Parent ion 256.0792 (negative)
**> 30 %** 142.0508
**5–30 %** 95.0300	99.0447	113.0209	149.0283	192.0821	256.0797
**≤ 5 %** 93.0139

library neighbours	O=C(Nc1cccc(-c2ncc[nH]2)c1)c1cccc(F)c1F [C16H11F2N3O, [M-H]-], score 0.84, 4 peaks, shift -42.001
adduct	[M-H]-
candidate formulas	C12H13F2NO3 (+0.5 ppm), C15H15NOS (-3.7 ppm), C7H14ClF2N5O (+3.8 ppm), C9H20ClNO3S (+4.8 ppm), C7H16FN3O4S (+7.5 ppm); 18 CHNOPSFCl formulas within 10 ppm
formula	C12H13F2NO3
precursor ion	C12H12F2NO3-
fragments	192.0821 C11H11FNO-; 149.0283 C8H4FNO-; 142.0508 C6H8NO3-; 113.0209 C6H3F2-; 99.0447 C5H7O2-; 95.0300 C6H4F-
groups	carboxylic acid, amide, benzene ring, aryl fluoride
smiles	CC(C)C(NC(=O)c1c(F)cccc1F)C(=O)O
instrument	Bruker timsTOF Pro 2
collision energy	20 eV
ccs	158.0
